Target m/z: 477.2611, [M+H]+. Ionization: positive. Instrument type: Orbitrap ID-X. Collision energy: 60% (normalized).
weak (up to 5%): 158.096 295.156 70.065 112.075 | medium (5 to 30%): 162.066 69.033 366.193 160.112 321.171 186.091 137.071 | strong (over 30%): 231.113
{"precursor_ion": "C26H33N6O3+", "formula": "C26H32N6O3", "groups": "amide; aniline nitrogen; benzene ring; pyridine; piperidine; piperazine", "smiles": "NC(=O)C1CCCN(c2ccc(C(=O)Nc3ccc(N4CCN(C(=O)C5CC5)CC4)nc3)cc2)C1"}
